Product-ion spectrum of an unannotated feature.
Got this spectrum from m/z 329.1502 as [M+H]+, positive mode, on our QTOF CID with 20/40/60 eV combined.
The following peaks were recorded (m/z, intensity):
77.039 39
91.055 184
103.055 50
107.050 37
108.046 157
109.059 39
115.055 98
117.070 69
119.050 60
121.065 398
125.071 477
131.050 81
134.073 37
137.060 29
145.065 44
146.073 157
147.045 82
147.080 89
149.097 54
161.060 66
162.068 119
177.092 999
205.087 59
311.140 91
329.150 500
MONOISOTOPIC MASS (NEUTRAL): 328.1423. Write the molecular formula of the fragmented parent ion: C18H21N2O4+. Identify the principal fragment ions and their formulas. 177.092 C11H13O2+; 125.071 C6H9N2O+; 121.065 C8H9O+. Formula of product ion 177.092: C11H13O2+. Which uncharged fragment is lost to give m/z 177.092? C7H8N2O2. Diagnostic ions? 91.055 = benzyl/tropylium. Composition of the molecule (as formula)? C18H20N2O4. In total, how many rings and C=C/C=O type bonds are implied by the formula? 10. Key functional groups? amide; methoxy; benzene ring; pyridine. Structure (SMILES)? COc1ccc(OC)c(C2CC2C(=O)NCc2cc(=O)cc[nH]2)c1.
